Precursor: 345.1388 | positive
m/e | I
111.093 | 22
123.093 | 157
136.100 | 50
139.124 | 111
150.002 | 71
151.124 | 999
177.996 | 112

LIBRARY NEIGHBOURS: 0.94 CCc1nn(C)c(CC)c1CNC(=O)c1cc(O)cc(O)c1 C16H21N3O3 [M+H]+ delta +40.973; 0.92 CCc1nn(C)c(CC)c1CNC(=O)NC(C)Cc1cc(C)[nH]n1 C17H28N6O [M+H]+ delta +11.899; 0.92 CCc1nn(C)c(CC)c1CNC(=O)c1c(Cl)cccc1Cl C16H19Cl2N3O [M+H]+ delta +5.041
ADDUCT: [M+H]+
NEUTRAL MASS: 344.1307
FORMULA: C17H20N4O2S
SMILES: s1c(C(=O)NCc2c(CC)nn(C)c2CC)cnc1-c1ccco1
NAME: N-[(3,5-diethyl-1-methyl-1H-pyrazol-4-yl)methyl]-2-(furan-2-yl)-1,3-thiazole-5-carboxamide
INSTRUMENT: Bruker timsTOF Pro 2
COLLISION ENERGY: 40 eV
CCS: 188.6
